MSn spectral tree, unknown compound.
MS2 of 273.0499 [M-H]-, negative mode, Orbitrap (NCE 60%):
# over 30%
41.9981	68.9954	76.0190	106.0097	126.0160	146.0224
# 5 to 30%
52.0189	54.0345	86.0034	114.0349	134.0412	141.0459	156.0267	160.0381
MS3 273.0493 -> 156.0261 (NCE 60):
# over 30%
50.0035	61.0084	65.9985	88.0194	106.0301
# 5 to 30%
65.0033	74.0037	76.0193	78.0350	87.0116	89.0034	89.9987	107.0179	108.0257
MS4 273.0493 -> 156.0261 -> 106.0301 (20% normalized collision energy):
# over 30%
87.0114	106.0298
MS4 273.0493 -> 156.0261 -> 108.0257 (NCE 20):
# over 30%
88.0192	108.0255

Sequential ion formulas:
C11H8F3N2O3- -(C4H4FNO2)-> C7H4F2NO- -(CF2)-> C6H4NO-
C11H8F3N2O3- -(C4H4FNO2)-> C7H4F2NO- -(CHFO)-> C6H3FN-
Which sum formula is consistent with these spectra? C11H9F3N2O3. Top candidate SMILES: O=C(NC1(C(=O)O)CC1)c1ccc(C(F)(F)F)cn1.
